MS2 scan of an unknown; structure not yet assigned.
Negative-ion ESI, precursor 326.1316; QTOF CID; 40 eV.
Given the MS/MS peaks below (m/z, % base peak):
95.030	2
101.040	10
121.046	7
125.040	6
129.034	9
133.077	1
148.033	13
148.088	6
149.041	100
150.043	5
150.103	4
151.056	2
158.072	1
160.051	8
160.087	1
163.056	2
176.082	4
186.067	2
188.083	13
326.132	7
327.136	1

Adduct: [M-H]-
Neutral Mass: 327.1383
Precursor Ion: C18H17FN3O2-
Fragments: 149.041 C9H6FO-; 129.034 C9H5O-; 101.040 C8H5-
Formula: C18H18FN3O2
Rdbe: 11
Groups: amide, benzene ring, piperidine, furan, imidazole, aryl fluoride
Smiles: Cc1ccc(F)c2oc(C(=O)N3CCCC(c4ncc[nH]4)C3)cc12
